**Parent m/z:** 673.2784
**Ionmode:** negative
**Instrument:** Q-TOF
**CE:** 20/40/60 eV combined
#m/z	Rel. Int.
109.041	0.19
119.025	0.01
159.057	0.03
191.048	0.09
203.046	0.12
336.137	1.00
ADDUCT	[2M-H]-
FORMULA	C19H19N3O3
FRAGMENTS	336.137 C19H18N3O3-, 203.046 C10H7N2O3-, 109.041 C5H5N2O-
GROUPS	amide; lactam; benzene ring; pyridine
SMILES	O=C(Nc1cnccc1O)C1CC(=O)N(c2ccc3c(c2)CCC3)C1
